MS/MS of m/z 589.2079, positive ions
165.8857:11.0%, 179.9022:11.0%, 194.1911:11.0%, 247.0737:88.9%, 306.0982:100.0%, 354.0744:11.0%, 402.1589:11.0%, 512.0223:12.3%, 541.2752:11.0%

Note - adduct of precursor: [2M+Na]+. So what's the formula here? C13H18ClN3O2. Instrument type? Bruker timsTOF Pro 2. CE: 60 eV. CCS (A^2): 226.1.
